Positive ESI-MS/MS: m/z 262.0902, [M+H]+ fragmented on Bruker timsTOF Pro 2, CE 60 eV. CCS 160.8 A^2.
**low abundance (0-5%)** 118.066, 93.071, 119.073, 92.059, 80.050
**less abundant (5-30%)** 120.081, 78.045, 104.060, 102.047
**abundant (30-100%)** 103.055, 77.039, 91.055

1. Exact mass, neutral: 261.0823
2. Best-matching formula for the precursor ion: C14H16NO2S+
3. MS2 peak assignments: 120.081 C8H10N+; 103.055 C8H7+; 102.047 C8H6+; 91.055 C7H7+; 77.039 C6H5+
4. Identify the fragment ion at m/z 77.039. C6H5+
5. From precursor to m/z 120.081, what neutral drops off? C6H6O2S
6. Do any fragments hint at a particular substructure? 91.055 = benzyl/tropylium; 77.039 = phenyl
7. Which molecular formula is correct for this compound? C14H15NO2S
8. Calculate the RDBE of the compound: 8
9. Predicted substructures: primary amine, benzene ring
10. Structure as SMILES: NCC(c1ccccc1)S(=O)(=O)c1ccccc1
